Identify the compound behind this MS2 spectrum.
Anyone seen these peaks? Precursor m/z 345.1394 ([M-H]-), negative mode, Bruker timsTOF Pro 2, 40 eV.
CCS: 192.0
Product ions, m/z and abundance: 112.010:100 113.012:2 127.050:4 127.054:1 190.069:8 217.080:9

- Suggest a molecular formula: C17H22N4O2S
- Structure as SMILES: CC(=O)NCCNC(=O)Nc1nc(C)c(Cc2cccc(C)c2)s1
